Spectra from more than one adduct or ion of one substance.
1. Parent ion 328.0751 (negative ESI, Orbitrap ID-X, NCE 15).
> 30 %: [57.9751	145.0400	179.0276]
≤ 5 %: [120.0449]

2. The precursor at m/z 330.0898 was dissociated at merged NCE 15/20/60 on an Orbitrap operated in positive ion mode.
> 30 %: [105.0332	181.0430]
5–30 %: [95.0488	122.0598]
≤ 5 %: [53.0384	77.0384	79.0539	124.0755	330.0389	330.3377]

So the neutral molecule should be 329.0824 from 328.0751 as [M-H]-, 329.0825 from 330.0898 as [M+H]+.
Formula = C16H15N3O3S
Fragments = from the [M-H]- precursor, 179.0276 C8H7N2OS-; 145.0400 C8H5N2O-; 57.9751 CNS-
Smiles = COc1cccc(NC(=O)NC(=S)NC(=O)c2ccccc2)c1
Name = N-benzoyl-N'-(3-methoxyphenyl)dicarbonimidothioic diamide
